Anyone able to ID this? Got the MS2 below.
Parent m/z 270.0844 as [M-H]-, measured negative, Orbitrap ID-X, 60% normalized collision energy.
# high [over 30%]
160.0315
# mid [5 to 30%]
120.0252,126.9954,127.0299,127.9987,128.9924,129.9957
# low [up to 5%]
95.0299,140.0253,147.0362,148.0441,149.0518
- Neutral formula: C15H11F2N3
- SMILES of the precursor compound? Fc1ccc(CNc2ncnc3ccc(F)cc23)cc1
- Compound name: Spautin-1
